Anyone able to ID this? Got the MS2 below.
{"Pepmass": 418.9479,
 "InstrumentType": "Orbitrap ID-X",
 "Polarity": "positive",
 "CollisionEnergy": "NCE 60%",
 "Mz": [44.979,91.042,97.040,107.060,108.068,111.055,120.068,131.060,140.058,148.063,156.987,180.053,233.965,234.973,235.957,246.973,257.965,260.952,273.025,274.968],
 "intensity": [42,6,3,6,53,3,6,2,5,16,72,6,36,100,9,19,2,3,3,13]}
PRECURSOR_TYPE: [M+H]+
Suggest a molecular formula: C14H12ClIN2OS
SMILES: Cc1cc(I)cnc1NC(=O)CSc1ccc(Cl)cc1
